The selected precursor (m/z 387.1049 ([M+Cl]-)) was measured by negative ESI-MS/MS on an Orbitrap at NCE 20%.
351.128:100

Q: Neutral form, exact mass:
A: 352.1358
Q: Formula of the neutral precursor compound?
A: C19H20N4OS
Q: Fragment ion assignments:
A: 351.128 C19H19N4OS-
Q: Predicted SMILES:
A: CCc1cc2c(Nc3ccc(CN4CCCC4=O)cc3)ncnc2s1
